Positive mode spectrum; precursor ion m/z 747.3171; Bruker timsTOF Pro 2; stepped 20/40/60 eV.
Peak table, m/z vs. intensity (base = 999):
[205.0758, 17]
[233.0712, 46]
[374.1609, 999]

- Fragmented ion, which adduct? [2M+H]+
- Exact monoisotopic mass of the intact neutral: 373.1539
- Assigned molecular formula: C21H19N5O2
- 2D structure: O=C(c1cc(-c2cccnc2)nc2ccccc12)N1CCN2C(=O)NCC2C1
